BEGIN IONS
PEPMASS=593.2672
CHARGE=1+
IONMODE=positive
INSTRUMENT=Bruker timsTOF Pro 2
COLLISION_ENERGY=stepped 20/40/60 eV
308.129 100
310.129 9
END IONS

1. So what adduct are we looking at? [2M+Na]+
2. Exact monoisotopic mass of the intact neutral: 285.1399
3. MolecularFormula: C14H23NO3S
